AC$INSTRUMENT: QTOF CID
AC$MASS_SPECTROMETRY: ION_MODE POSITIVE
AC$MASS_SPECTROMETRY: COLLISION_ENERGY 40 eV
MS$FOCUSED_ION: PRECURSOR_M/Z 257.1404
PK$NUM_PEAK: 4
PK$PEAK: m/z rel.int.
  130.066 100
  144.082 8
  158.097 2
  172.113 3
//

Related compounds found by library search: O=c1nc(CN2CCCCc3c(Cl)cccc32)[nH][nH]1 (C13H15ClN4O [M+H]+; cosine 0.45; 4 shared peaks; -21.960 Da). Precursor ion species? [M+H]+. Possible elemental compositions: C11H17FN4O2 (-1.7 ppm), C14H16N4O (+2.8 ppm), C12H21N2O2P (-3.7 ppm); 14 CHNOPSFCl formulas within 10 ppm. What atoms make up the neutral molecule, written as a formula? C14H16N4O. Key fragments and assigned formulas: 144.082 C10H10N+; 130.066 C9H8N+. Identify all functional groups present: aniline nitrogen; benzene ring. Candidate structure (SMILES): O=c1nc(CN2CC3(CCC3)c3ccccc32)[nH][nH]1.
